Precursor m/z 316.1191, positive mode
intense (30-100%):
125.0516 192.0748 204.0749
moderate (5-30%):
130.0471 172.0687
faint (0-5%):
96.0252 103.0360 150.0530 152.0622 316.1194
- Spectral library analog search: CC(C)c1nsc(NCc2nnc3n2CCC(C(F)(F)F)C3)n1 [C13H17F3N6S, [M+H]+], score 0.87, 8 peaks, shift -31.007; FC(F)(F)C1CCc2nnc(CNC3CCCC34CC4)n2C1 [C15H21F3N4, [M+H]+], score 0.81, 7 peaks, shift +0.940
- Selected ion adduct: [M+H]+
- Monoisotopic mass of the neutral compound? 315.1107
- So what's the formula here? C13H13F4N5
- Annotate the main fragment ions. 204.0749 C8H9F3N3+; 192.0748 C7H9F3N3+; 172.0687 C7H8F2N3+; 152.0622 C7H7FN3+; 125.0516 C6H6FN2+
- Structure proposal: Fc1cccc(NCc2nnc3n2CC(C(F)(F)F)CC3)n1
- Instrument: Bruker timsTOF Pro 2
- CE: 40 eV
